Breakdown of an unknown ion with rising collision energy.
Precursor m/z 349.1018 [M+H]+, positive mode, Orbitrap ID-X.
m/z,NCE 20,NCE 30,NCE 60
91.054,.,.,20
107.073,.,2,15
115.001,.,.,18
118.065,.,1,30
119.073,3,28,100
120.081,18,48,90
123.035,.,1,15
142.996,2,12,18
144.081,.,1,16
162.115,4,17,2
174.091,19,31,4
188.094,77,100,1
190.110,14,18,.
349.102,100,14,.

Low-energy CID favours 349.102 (C17H18FN2O3S+), whereas high-energy CID favours 119.073 (C8H9N+).
FRAGMENTS: 190.110 C11H14N2O+; 188.094 C11H12N2O+; 174.091 C11H12NO+; 162.115 C10H14N2+; 144.081 C10H10N+; 142.996 C6H4FOS+; 120.081 C8H10N+; 119.073 C8H9N+
FORMULA: C17H17FN2O3S
SMILES: O=S(=O)(NC1CCN(c2ccc(C)cc2)C1=O)c1cccc(F)c1
NAME: 3-FLUORO-N-[1-(4-METHYLPHENYL)-2-OXOPYRROLIDIN-3-YL]BENZENE-1-SULFONAMIDE
